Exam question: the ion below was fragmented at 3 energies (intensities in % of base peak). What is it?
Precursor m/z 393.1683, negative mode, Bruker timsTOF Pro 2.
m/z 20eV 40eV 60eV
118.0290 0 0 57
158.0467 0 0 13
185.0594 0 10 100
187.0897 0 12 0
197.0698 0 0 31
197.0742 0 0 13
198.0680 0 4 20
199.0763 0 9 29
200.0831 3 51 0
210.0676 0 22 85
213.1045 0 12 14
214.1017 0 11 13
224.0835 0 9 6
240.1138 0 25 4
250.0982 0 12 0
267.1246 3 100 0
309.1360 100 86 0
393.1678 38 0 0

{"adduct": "[M-H]-", "fragments": "309.1360 C17H17N4O2-, 267.1246 C15H15N4O-, 250.0982 C15H12N3O-, 240.1138 C14H14N3O-, 213.1045 C13H13N2O-, 210.0676 C12H8N3O-, 200.0831 C11H10N3O-, 198.0680 C11H8N3O-", "formula": "C20H22N6O3", "smiles": "COc1ccc(-c2nccc(N3CCC(NC(C)=O)(c4nc(C)no4)C3)n2)cc1"}
